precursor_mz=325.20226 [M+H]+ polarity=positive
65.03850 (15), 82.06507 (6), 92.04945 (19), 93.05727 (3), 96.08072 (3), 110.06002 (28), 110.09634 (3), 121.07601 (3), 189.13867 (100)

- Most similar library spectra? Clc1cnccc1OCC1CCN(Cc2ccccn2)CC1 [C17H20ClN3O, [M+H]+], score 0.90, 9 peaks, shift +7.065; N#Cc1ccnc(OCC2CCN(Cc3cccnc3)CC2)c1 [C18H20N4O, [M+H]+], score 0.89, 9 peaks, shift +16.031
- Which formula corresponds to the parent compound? C19H24N4O
- Any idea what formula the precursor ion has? C19H25N4O+
- Please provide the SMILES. c1ccc(CN2CCC(COc3ccc(C4CC4)nn3)CC2)nc1
- Instrument: Orbitrap ID-X, MSn scans merged into one pseudo-MS2
- CE: NCE 15/20/40/60 merged
